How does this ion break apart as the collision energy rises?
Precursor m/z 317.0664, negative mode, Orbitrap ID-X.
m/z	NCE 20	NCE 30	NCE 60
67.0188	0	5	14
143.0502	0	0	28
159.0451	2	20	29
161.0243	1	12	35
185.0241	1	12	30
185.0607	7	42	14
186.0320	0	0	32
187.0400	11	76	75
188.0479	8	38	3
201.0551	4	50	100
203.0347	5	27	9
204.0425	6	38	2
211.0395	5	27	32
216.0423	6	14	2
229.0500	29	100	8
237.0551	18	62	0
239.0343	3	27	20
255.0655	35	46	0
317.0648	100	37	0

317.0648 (C16H13O7-) dominates at low energy and 201.0551 (C12H9O3-) at high energy.
Adduct: [M-H]-
Fragments: 255.0655 C15H11O4-; 239.0343 C14H7O4-; 237.0551 C15H9O3-; 229.0500 C13H9O4-; 216.0423 C12H8O4-; 211.0395 C13H7O3-; 204.0425 C11H8O4-; 203.0347 C11H7O4-
Formula: C16H14O7
Class: Naphthopyrans / Naphthopyranones
Np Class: Polyketides; Naphthalenes
Smiles: CC1OC(CC(=O)O)CC23OC12C(=O)c1c(O)cccc1C3=O
Name: Nanaomycin E
Main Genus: Streptomyces
